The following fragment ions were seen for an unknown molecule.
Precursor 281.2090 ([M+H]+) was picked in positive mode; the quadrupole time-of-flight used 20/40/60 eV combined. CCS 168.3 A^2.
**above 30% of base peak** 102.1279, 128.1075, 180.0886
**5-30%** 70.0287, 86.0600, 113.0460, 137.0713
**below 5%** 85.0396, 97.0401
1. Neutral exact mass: 280.2012
2. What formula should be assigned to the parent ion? C13H25N6O+
3. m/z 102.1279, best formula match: C6H16N+
4. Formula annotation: C13H24N6O
5. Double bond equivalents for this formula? 5
6. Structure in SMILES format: CCCN(CCC)C(=O)NC(C)c1nnnn1C1CC1
